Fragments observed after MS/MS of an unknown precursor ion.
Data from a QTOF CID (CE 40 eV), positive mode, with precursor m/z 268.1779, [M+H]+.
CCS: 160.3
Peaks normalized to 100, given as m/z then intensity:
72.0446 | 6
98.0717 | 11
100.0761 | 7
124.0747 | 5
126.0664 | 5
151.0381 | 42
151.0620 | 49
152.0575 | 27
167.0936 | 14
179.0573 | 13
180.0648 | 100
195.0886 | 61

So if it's [M+H]+, the molecule itself is 268.1779 - 1.0073 = 267.1706 Da.
Within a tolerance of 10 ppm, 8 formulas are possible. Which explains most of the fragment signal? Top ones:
C12H21N5O2 +4.1 ppm, 96%
C7H22ClN9 +7.3 ppm, 12%
C7H19F2N9 -9.4 ppm, 5%
Most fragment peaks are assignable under C12H21N5O2, so it is kept (+4.1 ppm, RDBE 5).
Identify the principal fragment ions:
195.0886 C8H11N4O2+, loss of diethylamine (C4H11N)
180.0648 C7H8N4O2+, loss of C5H14N
167.0936 C7H11N4O+, loss of C5H11NO
151.0620 C6H7N4O+, loss of C6H15NO
151.0381 C6H5N3O2+, loss of C6H17N2
Parts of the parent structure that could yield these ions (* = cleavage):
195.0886 *C(=O)Nc1c(OC)ncnc1N(C)C
167.0936 *Nc1c(OC)ncnc1N(C)C
151.0381 *C(=O)Nc1c(*)ncnc1OC
Assigned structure CCN(CC)C(=O)Nc1c(OC)ncnc1N(C)C; molecular formula C12H21N5O2.
Similar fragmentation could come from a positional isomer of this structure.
